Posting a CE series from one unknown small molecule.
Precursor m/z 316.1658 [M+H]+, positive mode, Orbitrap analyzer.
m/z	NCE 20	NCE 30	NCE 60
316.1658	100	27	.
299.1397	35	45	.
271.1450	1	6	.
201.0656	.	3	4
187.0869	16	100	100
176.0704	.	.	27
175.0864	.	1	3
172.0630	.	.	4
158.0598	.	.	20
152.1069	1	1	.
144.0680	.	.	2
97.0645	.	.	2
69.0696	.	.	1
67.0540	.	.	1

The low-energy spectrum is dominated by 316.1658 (C17H22N3O3+), the high-energy spectrum by 187.0869 (C11H11N2O+).
{"fragments": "299.1397 C17H19N2O3+, 187.0869 C11H11N2O+, 158.0598 C10H8NO+", "formula": "C17H21N3O3", "smiles": "COc1ccc2ccc(NCC3(C(N)=O)CCOCC3)nc2c1"}
